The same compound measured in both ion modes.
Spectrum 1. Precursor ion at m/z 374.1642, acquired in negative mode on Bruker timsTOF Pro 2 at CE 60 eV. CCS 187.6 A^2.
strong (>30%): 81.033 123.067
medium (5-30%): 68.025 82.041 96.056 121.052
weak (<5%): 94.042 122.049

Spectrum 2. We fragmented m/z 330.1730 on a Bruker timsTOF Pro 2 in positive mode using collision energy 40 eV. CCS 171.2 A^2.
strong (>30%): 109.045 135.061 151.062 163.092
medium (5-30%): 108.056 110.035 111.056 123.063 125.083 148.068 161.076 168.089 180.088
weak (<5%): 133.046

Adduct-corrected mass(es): 329.1660 from 374.1642 as [M+HCOO]-, 329.1657 from 330.1730 as [M+H]+.
- Formula: C17H20FN5O
- Give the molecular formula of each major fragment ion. from the [M+HCOO]- precursor, 123.067 C5H7N4-, 96.056 C4H6N3-, 82.041 C3H4N3-, 81.033 C5H5O-, 68.025 C2H2N3-
- Which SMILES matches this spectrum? C1(CNC(=O)N2CCn3ncnc3C2)(Cc2ccc(F)cc2)CC1
- Name: N-({1-[(4-fluorophenyl)methyl]cyclopropyl}methyl)-5H,6H,7H,8H-[1,2,4]triazolo[1,5-a]pyrazine-7-carboxamide
